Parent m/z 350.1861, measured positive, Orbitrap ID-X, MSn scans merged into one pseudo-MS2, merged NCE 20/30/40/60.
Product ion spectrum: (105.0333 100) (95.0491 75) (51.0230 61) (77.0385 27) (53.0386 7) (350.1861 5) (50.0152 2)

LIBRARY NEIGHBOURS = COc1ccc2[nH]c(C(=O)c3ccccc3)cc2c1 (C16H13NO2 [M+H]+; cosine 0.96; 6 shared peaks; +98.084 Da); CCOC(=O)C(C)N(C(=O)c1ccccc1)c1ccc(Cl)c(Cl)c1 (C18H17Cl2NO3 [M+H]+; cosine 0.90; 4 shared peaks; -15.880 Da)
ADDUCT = [M+H]+
CANDIDATE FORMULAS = C21H23N3O2 (-0.6 ppm), C16H26F3N3S (-3.2 ppm), C9H26F2N7O3P (-4.2 ppm); 19 CHNOPSFCl formulas within 5 ppm
FORMULA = C21H23N3O2
DIAGNOSTIC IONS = 105.0333 = benzoyl; 77.0385 = phenyl
SMILES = CCCCCCn1c(O)c(N=NC(=O)c2ccccc2)c2ccccc21
